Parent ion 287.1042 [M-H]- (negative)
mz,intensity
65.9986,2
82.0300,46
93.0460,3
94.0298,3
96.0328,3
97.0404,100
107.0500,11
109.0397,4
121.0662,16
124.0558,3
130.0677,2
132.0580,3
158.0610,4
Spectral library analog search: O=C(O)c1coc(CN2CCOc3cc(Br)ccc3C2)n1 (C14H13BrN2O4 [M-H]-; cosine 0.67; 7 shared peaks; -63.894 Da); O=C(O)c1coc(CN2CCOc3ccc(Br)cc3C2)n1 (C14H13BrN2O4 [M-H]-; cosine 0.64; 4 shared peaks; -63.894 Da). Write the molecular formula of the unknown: C15H16N2O4. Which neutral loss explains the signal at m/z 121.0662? C7H6N2O3. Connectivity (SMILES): Cc1ccc2c(c1)CN(Cc1nc(C(=O)O)co1)CCO2. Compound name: 2-[(7-methyl-2,3,4,5-tetrahydro-1,4-benzoxazepin-4-yl)methyl]-1,3-oxazole-4-carboxylic acid. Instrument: Bruker timsTOF Pro 2. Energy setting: 60 eV. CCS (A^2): 171.3.
